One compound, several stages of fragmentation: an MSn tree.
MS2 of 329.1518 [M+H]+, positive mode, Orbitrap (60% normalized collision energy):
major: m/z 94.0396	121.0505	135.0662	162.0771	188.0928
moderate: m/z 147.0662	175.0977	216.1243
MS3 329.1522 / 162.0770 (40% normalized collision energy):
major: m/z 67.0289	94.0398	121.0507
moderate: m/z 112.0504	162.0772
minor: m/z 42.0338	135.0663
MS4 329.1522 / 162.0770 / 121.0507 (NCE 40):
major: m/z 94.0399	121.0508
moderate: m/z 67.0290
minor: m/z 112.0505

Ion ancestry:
C16H18FN6O+, minus C9H10FNO gives C7H8N5+, minus C2H3N gives C5H5N4+
1. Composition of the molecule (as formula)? C16H17FN6O
2. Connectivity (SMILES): Cc1nnc2c(N3CCC(COc4ccc(F)cn4)C3)nccn12
